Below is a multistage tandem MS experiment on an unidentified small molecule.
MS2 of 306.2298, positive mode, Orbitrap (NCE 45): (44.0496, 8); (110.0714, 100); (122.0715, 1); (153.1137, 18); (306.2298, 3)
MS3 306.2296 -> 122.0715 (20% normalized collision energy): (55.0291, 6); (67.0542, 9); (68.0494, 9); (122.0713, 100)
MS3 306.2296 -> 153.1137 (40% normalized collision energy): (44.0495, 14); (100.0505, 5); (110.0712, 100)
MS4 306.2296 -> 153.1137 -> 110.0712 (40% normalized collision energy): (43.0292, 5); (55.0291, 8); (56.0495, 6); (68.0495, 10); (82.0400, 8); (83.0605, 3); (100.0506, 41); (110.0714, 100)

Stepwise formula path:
C16H28N5O+ -(C10H20N2O)-> C6H8N3+
C16H28N5O+ -(C9H15NO)-> C7H13N4+ -(C2H5N)-> C5H8N3+
ADDUCT: [M+H]+
FORMULA: C16H27N5O
SMILES: CN(Cc1nnc2n1CCC2)C(=O)NC1CCCCCCC1
